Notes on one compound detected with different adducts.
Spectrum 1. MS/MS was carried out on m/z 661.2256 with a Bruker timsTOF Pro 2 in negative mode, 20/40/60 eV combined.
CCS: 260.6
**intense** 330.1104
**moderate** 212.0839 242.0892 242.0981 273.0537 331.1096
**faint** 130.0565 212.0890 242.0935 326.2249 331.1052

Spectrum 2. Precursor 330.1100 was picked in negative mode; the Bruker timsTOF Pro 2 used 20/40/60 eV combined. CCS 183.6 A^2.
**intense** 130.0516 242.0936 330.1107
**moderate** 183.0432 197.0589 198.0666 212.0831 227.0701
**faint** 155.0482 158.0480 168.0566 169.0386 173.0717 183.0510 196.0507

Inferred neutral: 331.1164 from 661.2256 as [2M-H]-, 331.1173 from 330.1100 as [M-H]-
{"formula": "C16H17N3O5", "fragments": "from the [M-H]- precursor, 242.0936 C13H12N3O2-, 212.0831 C12H10N3O-, 198.0666 C11H8N3O-, 168.0566 C10H6N3-, 130.0516 C5H8NO3-", "smiles": "C1C(C(=O)O)OCCN1C(=O)c1c[nH]nc1-c1ccc(OC)cc1", "name": "4-[3-(4-methoxyphenyl)-1H-pyrazole-4-carbonyl]morpholine-2-carboxylic acid"}
